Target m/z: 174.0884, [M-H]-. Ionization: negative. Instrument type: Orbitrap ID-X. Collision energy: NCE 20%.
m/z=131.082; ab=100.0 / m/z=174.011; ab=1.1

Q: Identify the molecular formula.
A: C6H13N3O3
Q: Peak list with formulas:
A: 131.082 C5H11N2O2-
Q: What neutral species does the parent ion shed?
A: CHNO (isocyanic acid) to 131.082
Q: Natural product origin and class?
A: Amino acids and Peptides > Small peptides > Aminoacids
Q: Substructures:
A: carboxylic acid, primary amine, urea
Q: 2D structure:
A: NC(=O)NCCCC(N)C(=O)O
Q: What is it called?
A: L-citrulline
Q: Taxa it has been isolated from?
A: Caenorhabditis elegans, Homo sapiens, among others
